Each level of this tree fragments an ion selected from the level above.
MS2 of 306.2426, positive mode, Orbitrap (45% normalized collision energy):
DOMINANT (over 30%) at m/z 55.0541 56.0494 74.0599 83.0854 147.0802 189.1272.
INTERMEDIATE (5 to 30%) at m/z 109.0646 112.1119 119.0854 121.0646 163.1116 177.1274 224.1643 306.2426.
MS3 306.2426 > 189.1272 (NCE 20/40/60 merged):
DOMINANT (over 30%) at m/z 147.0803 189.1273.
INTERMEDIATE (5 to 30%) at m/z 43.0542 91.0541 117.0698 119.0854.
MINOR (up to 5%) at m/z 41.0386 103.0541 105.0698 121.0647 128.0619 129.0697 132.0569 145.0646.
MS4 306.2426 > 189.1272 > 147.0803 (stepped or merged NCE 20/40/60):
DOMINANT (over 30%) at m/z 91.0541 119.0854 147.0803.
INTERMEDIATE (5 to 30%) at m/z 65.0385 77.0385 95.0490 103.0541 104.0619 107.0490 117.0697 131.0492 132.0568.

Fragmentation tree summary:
C19H32NO2+ -(C6H15NO)-> C13H17O+ -(C3H6)-> C10H11O+
ADDUCT: [M+H]+
FORMULA: C19H31NO2
SMILES: Cc1ccc(C(C)C)c(OCC(O)CNC2CCCCC2)c1
